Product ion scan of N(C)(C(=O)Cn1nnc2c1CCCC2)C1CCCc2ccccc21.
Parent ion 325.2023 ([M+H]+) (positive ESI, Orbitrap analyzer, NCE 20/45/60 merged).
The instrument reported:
ProductMz | int | annotation
----- | ----- | -----
325.202 | 100 | C19H25N4O+
131.085 | 81 | C10H11+
72.044 | 25 | C3H6NO+
124.087 | 22 | C6H10N3+
143.085 | 18 | C11H11+
195.124 | 18 | C9H15N4O+
136.087 | 12 | C7H10N3+
174.128 | 12 | C12H16N+
